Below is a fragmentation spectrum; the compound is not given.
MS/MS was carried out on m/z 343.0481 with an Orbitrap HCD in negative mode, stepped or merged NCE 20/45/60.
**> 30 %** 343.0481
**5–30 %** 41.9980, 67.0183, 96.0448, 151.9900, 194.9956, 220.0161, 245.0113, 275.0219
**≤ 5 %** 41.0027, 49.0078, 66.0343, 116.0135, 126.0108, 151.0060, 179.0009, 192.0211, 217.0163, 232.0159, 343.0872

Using [M-H]-, the arithmetic 343.0481 + 1.0073 gives 344.0554 Da for M.
Formula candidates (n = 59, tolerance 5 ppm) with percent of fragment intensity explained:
C11H8N10O2S +0.4 ppm, 100%
C15H9FN4O5 -0.9 ppm, 100%
C16H13N2O5P -2.4 ppm, 100%
C10H9F5N4O4 +2.9 ppm, 100%
C17H13ClN2O4 -2.9 ppm, 100%
Fragment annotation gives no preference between C17H13ClN2O4 and C11H8N10O2S; C17H13ClN2O4 is the formula (-2.9 ppm, RDBE 12).
Reading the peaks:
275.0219 C13H8ClN2O3-, loss of C4H4O
245.0113 C12H6ClN2O2-, loss of C5H6O2
220.0161 C11H7ClNO2-, loss of C6H5NO2
194.9956 C8H4ClN2O2-, loss of C9H8O2
151.9900 C7H3ClNO-, loss of C10H9NO3
67.0183 C4H3O-, loss of C13H9ClN2O3
41.9980 CNO-, loss of C16H12ClNO3; cyanate
Identified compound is N-(4-chloro-2-{[(2-furylmethyl)amino]carbonyl}phenyl)-2-furamide; C17H13ClN2O4; O=C(Nc1ccc(Cl)cc1C(=O)NCc1ccco1)c1ccco1
